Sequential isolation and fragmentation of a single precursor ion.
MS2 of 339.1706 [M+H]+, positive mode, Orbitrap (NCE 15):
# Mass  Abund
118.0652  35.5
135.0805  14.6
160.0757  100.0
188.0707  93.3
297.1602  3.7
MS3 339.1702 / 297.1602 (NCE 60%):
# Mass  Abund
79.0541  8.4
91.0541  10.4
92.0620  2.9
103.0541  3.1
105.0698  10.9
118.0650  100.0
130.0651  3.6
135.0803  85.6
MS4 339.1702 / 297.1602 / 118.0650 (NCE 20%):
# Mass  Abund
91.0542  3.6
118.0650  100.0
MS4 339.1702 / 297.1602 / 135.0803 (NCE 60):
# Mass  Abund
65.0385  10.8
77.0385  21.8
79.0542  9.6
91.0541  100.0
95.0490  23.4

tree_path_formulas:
C20H23N2O3+, minus C2H2O gives C18H21N2O2+, minus C10H13NO2 gives C8H8N+
C20H23N2O3+, minus C2H2O gives C18H21N2O2+, minus C9H10N2O gives C9H11O+
FORMULA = C20H22N2O3
SMILES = O(C)c1cc(C)cc(CNC(=O)C2Cc3ccccc3N2C(C)=O)c1
